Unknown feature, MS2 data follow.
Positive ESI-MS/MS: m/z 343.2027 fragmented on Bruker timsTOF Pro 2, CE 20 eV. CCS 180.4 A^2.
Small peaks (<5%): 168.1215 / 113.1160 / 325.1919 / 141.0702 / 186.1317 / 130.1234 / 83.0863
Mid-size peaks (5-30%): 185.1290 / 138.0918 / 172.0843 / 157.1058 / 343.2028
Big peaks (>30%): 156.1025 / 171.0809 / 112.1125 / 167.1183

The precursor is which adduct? [M+H]+. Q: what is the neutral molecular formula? C20H26N2O3. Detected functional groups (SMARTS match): alcohol; methoxy; urea; benzene ring. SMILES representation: COc1ccc2ccccc2c1CNC(=O)N1CCCC(C)(O)CC1.
